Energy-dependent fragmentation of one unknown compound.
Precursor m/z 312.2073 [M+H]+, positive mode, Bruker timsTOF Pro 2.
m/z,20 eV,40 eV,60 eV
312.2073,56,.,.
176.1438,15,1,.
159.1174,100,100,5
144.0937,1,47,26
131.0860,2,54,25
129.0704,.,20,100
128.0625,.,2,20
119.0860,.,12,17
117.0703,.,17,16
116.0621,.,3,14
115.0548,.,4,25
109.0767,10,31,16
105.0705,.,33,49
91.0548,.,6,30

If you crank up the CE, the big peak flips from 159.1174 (C12H15+) to 129.0704 (C10H9+).
Question: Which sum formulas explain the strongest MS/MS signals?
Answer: 176.1438 C12H18N+; 159.1174 C12H15+; 144.0937 C11H12+; 131.0860 C10H11+; 129.0704 C10H9+; 128.0625 C10H8+; 119.0860 C9H11+; 117.0703 C9H9+
Question: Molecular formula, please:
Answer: C19H25N3O
Question: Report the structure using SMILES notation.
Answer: Cc1ccc2c(c1)CN(C(=O)C(C)c1cnn(C)c1)C(C)(C)C2
